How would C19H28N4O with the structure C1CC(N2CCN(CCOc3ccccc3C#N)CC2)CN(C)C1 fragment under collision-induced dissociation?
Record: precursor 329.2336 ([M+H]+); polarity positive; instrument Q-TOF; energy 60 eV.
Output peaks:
strong (>30%): 98.097
medium (5-30%): 96.081 70.065
weak (<5%): 83.073
